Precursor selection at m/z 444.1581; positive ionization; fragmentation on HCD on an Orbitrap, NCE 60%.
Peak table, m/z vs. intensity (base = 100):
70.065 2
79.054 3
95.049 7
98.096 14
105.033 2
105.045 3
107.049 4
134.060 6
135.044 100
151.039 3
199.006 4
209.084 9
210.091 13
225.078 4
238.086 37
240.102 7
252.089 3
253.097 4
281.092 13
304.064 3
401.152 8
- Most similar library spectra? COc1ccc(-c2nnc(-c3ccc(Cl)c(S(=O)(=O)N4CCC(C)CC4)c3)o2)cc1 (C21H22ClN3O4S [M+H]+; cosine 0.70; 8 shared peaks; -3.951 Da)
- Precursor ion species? [M+H]+
- Enter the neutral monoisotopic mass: 443.1515
- Assigned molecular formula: C22H25N3O5S
- what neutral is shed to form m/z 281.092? C6H13NO2S
- Structure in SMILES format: COc1ccccc1-c1nnc(-c2ccc(OC)c(S(=O)(=O)N3CCCCCC3)c2)o1
- Any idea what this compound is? 1-{2-METHOXY-5-[5-(2-METHOXYPHENYL)-1,3,4-OXADIAZOL-2-YL]BENZENESULFONYL}AZEPANE
